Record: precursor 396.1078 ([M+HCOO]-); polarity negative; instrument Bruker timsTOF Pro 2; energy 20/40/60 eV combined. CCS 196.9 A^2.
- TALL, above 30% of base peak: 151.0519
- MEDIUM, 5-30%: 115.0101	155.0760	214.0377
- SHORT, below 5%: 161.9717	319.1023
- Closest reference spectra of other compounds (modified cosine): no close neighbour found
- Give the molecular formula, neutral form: C15H18ClN5O3
- Peak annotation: 214.0377 C9H4N5O2-; 151.0519 C7H7N2O2-
- Substructure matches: amide; morpholine; pyrazole; aryl chloride
- Report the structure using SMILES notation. CC1CN(C(=O)Cn2cc(Cl)cn2)CC(c2nc(C3CC3)no2)O1
